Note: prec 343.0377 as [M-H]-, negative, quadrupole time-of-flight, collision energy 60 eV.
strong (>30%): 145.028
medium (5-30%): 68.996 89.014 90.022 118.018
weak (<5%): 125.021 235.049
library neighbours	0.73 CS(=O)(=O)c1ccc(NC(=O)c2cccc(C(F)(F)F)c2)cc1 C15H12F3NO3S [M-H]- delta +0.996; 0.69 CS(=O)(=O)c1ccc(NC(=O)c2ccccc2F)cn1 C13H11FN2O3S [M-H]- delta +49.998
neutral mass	344.0442
formula	C14H11F3N2O3S
smiles	N(C(=O)c1ccccc1C(F)(F)F)c1ccc(S(C)(=O)=O)nc1
